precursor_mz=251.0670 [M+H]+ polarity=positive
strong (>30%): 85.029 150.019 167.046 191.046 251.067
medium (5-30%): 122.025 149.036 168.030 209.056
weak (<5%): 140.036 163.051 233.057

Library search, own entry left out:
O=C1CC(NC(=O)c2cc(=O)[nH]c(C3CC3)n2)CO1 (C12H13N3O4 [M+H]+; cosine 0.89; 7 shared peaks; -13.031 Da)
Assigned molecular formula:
C11H10N2O5
Structure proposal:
O=C1CC(NC(=O)c2ccc(C(=O)O)cn2)CO1
MS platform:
Bruker timsTOF Pro 2
Which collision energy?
20 eV
Collision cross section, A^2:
153.7
